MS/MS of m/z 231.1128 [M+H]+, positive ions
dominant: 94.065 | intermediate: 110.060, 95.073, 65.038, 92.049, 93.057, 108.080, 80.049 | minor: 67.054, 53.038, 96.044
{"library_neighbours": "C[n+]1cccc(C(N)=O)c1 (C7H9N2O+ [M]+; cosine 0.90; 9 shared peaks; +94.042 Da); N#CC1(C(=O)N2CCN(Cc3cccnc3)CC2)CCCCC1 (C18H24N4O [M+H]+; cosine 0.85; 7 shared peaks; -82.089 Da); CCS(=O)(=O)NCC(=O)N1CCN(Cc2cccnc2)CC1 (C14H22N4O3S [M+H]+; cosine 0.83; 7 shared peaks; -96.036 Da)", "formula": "C13H14N2O2", "fragments": "110.060 C6H8NO+; 95.073 C6H9N+; 94.065 C6H8N+", "smiles": "Cc1cc(C(=O)O)c(C)n1Cc1ccccn1", "instrument": "Orbitrap ID-X", "collision_energy": "NCE 60%"}
